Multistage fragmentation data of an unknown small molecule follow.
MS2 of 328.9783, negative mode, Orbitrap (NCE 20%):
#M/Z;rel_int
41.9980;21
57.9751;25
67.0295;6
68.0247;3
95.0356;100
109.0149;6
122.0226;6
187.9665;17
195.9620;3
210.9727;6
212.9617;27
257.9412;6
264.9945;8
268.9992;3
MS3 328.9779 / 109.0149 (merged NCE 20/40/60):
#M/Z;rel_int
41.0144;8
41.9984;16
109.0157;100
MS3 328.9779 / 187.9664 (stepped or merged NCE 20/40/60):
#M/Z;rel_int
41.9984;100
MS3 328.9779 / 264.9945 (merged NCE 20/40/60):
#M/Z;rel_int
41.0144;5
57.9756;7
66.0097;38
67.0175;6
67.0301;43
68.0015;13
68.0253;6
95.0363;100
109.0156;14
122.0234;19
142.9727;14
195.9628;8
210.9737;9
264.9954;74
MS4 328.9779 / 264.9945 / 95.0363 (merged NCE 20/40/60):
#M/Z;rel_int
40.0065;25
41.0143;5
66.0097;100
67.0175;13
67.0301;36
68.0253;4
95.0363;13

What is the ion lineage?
C10H7Cl2N6OS-, minus C3H3N5S gives C7H4Cl2NO-
Adduct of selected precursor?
[M-H]-
So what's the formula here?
C10H8Cl2N6OS
Can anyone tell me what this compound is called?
2,5-dichloro-N-[(2-methyl-2H-tetrazol-5-yl)carbamothioyl]benzamide
Annotated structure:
Cn1nnc(NC(=S)NC(=O)c2cc(Cl)ccc2Cl)n1
